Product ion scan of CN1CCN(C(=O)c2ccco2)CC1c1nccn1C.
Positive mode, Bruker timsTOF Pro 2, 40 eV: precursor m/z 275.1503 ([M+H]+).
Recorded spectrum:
strong (>30%): 83.061 [C4H7N2+] 95.013 [C5H3O2+] 97.077 [C5H9N2+] 98.084 [C5H10N2+]
medium (5-30%): 193.097 [C10H13N2O2+]
weak (<5%): 164.094 [C9H12N2O+]
CCS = 157.5
